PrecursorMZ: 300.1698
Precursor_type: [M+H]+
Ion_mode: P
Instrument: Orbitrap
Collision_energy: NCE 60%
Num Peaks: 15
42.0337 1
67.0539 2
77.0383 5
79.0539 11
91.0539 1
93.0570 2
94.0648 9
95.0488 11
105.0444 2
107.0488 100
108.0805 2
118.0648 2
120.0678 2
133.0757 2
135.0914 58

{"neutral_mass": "299.1634", "fragments": "135.0914 C8H11N2+; 107.0488 C7H7O+; 95.0488 C6H7O+; 94.0648 C6H8N+; 79.0539 C6H7+; 77.0383 C6H5+", "formula": "C17H21N3O2", "smiles": "c1ccc(CN(C)C(=O)C2CCc3cnn(C)c3C2)cc1O"}
